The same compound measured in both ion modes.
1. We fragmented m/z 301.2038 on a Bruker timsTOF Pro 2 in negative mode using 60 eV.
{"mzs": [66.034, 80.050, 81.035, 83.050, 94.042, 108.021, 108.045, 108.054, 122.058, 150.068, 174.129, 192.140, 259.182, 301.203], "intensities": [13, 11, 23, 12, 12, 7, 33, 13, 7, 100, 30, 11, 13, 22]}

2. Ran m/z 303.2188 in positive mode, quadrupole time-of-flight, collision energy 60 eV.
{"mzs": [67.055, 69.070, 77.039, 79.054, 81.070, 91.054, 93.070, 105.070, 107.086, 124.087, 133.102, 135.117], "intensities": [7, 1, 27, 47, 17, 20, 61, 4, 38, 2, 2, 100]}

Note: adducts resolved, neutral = 302.2111 from 301.2038 as [M-H]-, 302.2115 from 303.2188 as [M+H]+.
{"formula": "C17H26N4O", "fragments": "from the [M+H]+ precursor, 135.117 C10H15+; 107.086 C8H11+; 93.070 C7H9+; 81.070 C6H9+; 79.054 C6H7+", "name": "N-(adamantan-1-yl)-5-(1H-1,2,3-triazol-4-yl)pentanamide", "smiles": "O=C(CCCCc1c[nH]nn1)NC12CC3CC(CC(C3)C1)C2"}
